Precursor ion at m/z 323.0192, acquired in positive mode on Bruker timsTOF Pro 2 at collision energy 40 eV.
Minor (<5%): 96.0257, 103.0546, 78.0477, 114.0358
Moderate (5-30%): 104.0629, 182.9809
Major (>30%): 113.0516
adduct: [M+H]+
formula: C14H12BrFN2O
smiles: CC(C(=O)Nc1ccncc1F)c1ccc(Br)cc1
